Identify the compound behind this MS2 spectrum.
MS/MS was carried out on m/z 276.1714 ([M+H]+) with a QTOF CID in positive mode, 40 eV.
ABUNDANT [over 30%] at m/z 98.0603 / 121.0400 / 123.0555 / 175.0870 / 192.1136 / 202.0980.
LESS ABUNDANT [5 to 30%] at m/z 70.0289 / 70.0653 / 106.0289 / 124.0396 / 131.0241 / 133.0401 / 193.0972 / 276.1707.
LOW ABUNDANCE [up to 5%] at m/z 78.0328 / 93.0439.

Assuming [M+H]+, subtracting the adduct gives 276.1714 - 1.0073 = 275.1641 Da for the neutral.
Candidates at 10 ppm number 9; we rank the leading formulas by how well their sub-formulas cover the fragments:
C15H21N3O2 +2.7 ppm, 99%
C10H22ClN7 +5.8 ppm, 80%
C8H18FN9O +8.3 ppm, 69%
C12H22FN3O3 -1.4 ppm, 16%
C13H26NO3P -3.3 ppm, 16%
Taking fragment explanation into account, C15H21N3O2 ranks highest (+2.7 ppm; RDBE 7).
Sub-formulas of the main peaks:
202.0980 C11H12N3O+, loss of C4H10O
192.1136 C10H14N3O+, loss of C5H8O
175.0870 C10H11N2O+, loss of C5H11NO
133.0401 C7H5N2O+, loss of C8H17NO
123.0555 C6H7N2O+, loss of C9H15NO
121.0400 C6H5N2O+, loss of C9H17NO
98.0603 C5H8NO+, loss of C10H14N2O
All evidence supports C15H21N3O2 with the connectivity C1CCN(C(=O)c2ccc(NC(=O)C(C)(C)C)nc2)C1.
